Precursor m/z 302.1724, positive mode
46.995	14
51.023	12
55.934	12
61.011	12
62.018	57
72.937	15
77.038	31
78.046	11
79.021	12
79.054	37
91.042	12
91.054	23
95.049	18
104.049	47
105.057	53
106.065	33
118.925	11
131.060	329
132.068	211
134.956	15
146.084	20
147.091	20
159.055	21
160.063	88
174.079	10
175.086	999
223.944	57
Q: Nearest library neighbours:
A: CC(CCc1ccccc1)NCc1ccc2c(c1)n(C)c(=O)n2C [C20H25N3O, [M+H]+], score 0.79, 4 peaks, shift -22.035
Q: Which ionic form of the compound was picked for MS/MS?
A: [M+H]+
Q: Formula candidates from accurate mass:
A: C14H19N7O (+0.1 ppm), C14H27N3S2 (+1.6 ppm), C13H23F4NO2 (-4.5 ppm); 9 CHNOPSFCl formulas within 5 ppm
Q: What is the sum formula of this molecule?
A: C14H19N7O
Q: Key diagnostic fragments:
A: 91.054 = benzyl/tropylium, 77.038 = phenyl
Q: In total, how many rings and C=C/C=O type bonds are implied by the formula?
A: 9
Q: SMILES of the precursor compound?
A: CCCn1nnnc1NCc1ccc2c(c1)n(C)c(=O)n2C
Q: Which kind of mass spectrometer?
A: Orbitrap ID-X, MSn scans merged into one pseudo-MS2
Q: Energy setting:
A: NCE 15/20/40/60 merged
